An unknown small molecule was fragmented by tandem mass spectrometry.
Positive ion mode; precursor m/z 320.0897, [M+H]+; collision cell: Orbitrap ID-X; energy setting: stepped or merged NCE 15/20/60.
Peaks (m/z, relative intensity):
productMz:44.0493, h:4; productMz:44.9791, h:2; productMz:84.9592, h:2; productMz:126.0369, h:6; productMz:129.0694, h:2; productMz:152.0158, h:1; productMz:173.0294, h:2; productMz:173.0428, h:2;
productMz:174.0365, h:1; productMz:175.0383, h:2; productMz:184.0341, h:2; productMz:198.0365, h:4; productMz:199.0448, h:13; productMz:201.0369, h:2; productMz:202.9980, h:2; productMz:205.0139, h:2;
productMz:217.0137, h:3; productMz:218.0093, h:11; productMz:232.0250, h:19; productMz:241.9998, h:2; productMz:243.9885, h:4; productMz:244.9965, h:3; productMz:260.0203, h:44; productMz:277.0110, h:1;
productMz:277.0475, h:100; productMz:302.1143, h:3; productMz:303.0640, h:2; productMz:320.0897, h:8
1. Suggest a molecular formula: C15H17N3OS2
2. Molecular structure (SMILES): N1c2sc3c(c2C(=O)NC1c1sccc1C)CCN(C)C3
